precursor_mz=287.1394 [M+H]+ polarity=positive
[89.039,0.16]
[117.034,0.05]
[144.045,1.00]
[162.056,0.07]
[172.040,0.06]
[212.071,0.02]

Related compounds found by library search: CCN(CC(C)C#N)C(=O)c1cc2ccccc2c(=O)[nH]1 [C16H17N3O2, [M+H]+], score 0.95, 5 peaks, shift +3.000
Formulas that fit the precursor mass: C8H20ClFN6O2 (+0.3 ppm), C16H18N2O3 (+1.3 ppm), C13H22ClF3O (+3.5 ppm), C11H18F4N2O2 (+5.9 ppm), C14H15FN6 (-7.3 ppm); 32 CHNOPSFCl formulas within 10 ppm
Predicted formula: C16H18N2O3
Which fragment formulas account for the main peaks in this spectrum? 172.040 C10H6NO2+, 144.045 C9H6NO+
Inferred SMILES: CC1CN(C(=O)c2cc3ccccc3c(=O)[nH]2)CC(C)O1
MS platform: Bruker timsTOF Pro 2
Collision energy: 40 eV
CCS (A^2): 166.0
